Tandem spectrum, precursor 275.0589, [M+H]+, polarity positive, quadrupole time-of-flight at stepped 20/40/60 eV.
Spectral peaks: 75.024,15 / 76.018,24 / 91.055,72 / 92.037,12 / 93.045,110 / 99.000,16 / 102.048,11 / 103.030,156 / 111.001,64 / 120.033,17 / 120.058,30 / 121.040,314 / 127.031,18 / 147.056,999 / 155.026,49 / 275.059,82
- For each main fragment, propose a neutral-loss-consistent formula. 147.056 C8H7N2O+; 121.040 C6H5N2O+; 103.030 C6H3N2+; 93.045 C5H5N2+; 91.055 C7H7+
- How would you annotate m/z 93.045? C5H5N2+
- If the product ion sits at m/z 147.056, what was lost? C6H5ClO
- Which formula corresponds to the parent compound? C14H11ClN2O2
- Groups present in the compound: nitrile; benzene ring; pyridine; aryl chloride
- Name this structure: 1-[2-(4-chlorophenoxy)ethyl]-2-oxo-1,2-dihydropyridine-3-carbonitrile
- What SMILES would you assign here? N#Cc1cccn(CCOc2ccc(Cl)cc2)c1=O
